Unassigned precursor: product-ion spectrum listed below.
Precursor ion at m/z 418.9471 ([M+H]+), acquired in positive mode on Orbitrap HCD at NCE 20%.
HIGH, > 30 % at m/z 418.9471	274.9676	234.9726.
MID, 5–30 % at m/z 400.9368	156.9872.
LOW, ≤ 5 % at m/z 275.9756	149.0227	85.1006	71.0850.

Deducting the [M+H]+ adduct from the precursor gives 418.9471 - 1.0073 = 417.9398 Da.
The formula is C14H12ClIN2OS (-1.3 ppm, RDBE 9).
Explaining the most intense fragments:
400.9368 C14H11ClIN2S+, loss of water (H2O)
274.9676 C8H8IN2O+, loss of C6H5ClS
234.9726 C6H8IN2+, loss of C8H5ClOS
156.9872 C7H6ClS+, loss of C7H7IN2O
ID: Cc1cc(I)cnc1NC(=O)CSc1ccc(Cl)cc1  FORMULA: C14H12ClIN2OS
